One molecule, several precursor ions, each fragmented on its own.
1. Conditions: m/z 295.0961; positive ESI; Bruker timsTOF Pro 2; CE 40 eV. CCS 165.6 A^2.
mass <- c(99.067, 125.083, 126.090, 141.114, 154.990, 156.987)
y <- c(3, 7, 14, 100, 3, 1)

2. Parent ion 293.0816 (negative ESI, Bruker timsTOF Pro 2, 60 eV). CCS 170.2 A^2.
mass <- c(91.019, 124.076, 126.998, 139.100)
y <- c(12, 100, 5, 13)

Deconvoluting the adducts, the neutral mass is 294.0888 from 295.0961 as [M+H]+; 294.0889 from 293.0816 as [M-H]-.
Anyone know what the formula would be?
C13H15ClN4O2
For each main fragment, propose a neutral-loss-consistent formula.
from the [M-H]- precursor, 139.100 C6H11N4-; 91.019 C6H3O-
Structure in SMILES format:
c1cc(O)c(C(=O)Nc2nc(C(C)C)nn2C)c(Cl)c1
